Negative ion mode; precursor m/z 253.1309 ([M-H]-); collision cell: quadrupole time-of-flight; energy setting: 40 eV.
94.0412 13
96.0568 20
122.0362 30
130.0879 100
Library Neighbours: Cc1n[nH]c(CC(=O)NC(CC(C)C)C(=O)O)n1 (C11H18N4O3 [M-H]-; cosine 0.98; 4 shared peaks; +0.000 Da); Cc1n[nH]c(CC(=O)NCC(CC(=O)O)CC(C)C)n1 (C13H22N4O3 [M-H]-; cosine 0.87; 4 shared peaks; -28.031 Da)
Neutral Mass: 254.1379
Formula: C11H18N4O3
Precursor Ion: C11H17N4O3-
Fragments: 130.0879 C6H12NO2-; 122.0362 C5H4N3O-; 96.0568 C4H6N3-; 94.0412 C4H4N3-
Smiles: C(CCC)C(NC(=O)Cc1nc(C)n[nH]1)C(=O)O
